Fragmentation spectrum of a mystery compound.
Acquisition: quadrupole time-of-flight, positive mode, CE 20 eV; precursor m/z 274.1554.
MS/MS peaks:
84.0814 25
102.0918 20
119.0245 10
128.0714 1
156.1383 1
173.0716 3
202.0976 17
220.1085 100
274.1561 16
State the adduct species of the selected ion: [M+H]+. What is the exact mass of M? 273.1477. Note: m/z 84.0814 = C5H10N+. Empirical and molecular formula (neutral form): C15H19N3O2. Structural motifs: amide, nitrile, piperidine. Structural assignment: N#Cc1cc(C(=O)N2CCCC(OCC3CC3)C2)c[nH]1.
